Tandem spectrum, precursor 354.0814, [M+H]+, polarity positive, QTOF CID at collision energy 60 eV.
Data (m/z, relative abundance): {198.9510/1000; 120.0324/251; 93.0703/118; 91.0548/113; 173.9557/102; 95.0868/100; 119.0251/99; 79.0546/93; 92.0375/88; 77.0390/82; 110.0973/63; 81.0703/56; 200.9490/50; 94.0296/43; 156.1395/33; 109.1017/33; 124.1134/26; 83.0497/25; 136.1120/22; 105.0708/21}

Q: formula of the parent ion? C15H21BrN3O2+. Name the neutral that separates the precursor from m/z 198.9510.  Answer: C9H17NO. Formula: C15H20BrN3O2. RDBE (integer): 7. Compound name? N-(3-bromopyridin-4-yl)-3-(oxan-4-yl)pyrrolidine-1-carboxamide. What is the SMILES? C1CN(C(=O)Nc2ccncc2Br)CC1C1CCOCC1.
